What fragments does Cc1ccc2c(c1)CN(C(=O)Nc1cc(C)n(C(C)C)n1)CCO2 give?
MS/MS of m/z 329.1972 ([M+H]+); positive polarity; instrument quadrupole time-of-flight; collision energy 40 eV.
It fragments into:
intense	121.066 [C8H9O+], 124.051 [C5H6N3O+], 166.098 [C8H12N3O+], 167.094 [C7H11N4O+], 209.141 [C10H17N4O+]
moderate	119.086 [C9H11+], 147.081 [C10H11O+], 164.108 [C10H14NO+]
faint	91.055 [C7H7+], 93.070 [C7H9+], 96.057 [C4H6N3+], 190.087 [C11H12NO2+]
CCS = 181.3
